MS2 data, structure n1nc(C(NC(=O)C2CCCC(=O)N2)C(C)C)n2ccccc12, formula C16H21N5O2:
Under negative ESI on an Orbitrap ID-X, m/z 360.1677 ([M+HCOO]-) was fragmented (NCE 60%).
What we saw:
41.9980; 0.06 = CNO- / 44.9977; 0.08 / 91.0296; 0.17 / 96.0449; 0.10 = C5H6NO- / 98.0605; 0.02 = C5H8NO- / 118.0405; 1.00 = C6H4N3- / 195.1131; 0.14 = C10H15N2O2- / 271.1067; 0.03
